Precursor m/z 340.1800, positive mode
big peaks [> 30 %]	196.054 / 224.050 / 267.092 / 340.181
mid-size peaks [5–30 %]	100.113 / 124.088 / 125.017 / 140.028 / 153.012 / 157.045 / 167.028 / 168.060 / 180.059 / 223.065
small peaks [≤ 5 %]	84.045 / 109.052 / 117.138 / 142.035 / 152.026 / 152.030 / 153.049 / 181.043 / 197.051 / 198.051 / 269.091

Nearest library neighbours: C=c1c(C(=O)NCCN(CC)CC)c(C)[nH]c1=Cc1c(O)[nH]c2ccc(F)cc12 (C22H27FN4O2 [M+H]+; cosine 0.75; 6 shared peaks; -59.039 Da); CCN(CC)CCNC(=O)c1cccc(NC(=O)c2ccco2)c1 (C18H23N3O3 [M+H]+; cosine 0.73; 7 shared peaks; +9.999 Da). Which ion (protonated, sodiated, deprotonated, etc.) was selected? [M+H]+. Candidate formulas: C15H25N5O2S (-0.5 ppm), C12H23F6N3O (-5.3 ppm), C12H27Cl2N7 (+6.6 ppm), C15H30FNO2S2 (+7.4 ppm), C22H26ClN (-7.8 ppm); 31 CHNOPSFCl formulas within 10 ppm. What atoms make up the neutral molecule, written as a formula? C15H25N5O2S. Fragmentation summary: 267.092 C11H15N4O2S+; 224.050 C9H10N3O2S+; 223.065 C9H11N4OS+; 196.054 C8H10N3OS+; 180.059 C8H10N3S+; 168.060 C7H10N3S+; 167.028 C7H7N2OS+; 140.028 C5H6N3S+. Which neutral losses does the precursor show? C4H11N (diethylamine) to 267.092. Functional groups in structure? amide; tertiary amine; urea; thiazole. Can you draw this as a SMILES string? CCN(CC)CCNC(=O)Cc1csc(N2CCCNC2=O)n1. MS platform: Bruker timsTOF Pro 2. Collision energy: 20/40/60 eV combined. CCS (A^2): 178.6.
